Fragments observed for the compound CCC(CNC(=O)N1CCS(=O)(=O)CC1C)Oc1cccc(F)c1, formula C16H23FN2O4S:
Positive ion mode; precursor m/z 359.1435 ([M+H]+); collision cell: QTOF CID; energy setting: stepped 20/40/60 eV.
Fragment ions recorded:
Product m/z|Intensity
107.017|2
113.041|3
150.059|100
176.038|6
210.093|2
247.112|19
359.144|3
Ion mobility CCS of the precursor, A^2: 184.2
